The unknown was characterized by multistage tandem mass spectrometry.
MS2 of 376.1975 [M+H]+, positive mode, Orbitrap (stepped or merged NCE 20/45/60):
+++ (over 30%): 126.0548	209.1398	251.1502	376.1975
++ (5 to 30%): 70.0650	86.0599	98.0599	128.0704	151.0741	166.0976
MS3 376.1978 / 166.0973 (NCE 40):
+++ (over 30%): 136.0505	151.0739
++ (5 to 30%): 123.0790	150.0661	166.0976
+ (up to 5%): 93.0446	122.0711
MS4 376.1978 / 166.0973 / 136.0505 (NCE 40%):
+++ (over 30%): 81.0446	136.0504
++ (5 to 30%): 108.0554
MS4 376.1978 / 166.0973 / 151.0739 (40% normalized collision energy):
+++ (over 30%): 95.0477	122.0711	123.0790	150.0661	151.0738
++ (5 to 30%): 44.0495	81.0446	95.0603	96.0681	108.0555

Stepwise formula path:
C18H26N5O4+, minus C10H14N2O3 gives C8H12N3O+, minus C2H6 gives C6H6N3O+
C18H26N5O4+, minus C10H14N2O3 gives C8H12N3O+, minus CH3 gives C7H9N3O+
Best-fit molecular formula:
C18H25N5O4
Translate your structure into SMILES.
COc1ccc(NC(=O)C2CCNC(=O)C2)c(N2CCN(C(C)=O)CC2)n1
